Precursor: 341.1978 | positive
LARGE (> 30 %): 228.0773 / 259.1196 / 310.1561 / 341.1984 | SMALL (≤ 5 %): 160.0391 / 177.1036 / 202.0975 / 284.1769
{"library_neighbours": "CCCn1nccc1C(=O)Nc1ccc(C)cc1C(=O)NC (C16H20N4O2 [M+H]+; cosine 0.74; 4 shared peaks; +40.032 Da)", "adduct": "[M+H]+", "candidate_formulas": "C11H26ClFN8O (+0.9 ppm), C19H24N4O2 (+1.8 ppm), C12H21FN10O (+6.3 ppm), C19H29FO2S (+9.7 ppm); 37 CHNOPSFCl formulas within 10 ppm", "formula": "C19H24N4O2", "fragments": "310.1561 C18H20N3O2+, 259.1196 C13H15N4O2+, 228.0773 C12H10N3O2+", "groups": "amide, benzene ring, pyrazole", "smiles": "CNC(=O)c1cccc(NC(=O)c2cnn(C3CCCCC3)c2)c1C", "instrument": "Bruker timsTOF Pro 2", "collision_energy": "20 eV", "ccs": "183.9"}
